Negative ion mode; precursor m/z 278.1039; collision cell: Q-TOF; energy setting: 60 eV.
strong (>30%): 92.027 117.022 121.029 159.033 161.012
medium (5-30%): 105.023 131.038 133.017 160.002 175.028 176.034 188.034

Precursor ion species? [M-H]-
What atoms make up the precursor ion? C14H16NO5-
Predicted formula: C14H17NO5
What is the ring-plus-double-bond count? 7
What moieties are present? carboxylic acid, amide, methoxy, benzene ring
Inferred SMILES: COc1ccc(C(=O)NC2(C(=O)O)CCC2)c(OC)c1
